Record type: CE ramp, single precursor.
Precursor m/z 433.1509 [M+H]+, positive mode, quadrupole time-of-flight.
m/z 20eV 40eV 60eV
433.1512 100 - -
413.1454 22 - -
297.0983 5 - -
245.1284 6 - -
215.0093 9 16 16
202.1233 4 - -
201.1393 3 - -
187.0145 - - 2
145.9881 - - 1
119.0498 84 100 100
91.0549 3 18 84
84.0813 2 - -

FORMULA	C21H22F2N4O2S
SMILES	Cc1ccc(C(=O)N2CCC(NC(=O)c3cc4c(C(F)F)nn(C)c4s3)CC2)cc1
